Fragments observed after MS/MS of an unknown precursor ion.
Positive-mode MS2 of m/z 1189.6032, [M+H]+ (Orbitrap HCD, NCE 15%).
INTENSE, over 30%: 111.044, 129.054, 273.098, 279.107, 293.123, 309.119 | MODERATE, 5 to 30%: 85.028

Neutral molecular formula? C58H92O25. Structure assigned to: ciwujianoside B. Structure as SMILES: C1(O)C(C)OC(OC2C(OC3CCC4(C)C(CCC5(C)C4CC=C4C6CC(=C)CCC6(C(=O)OC6OC(COC7OC(CO)C(OC8OC(C)C(O)C(O)C8O)C(O)C7O)C(O)C(O)C6O)CCC45C)C3(C)C)OCC(O)C2O)C(O)C1O. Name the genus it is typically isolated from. Eleutherococcus.
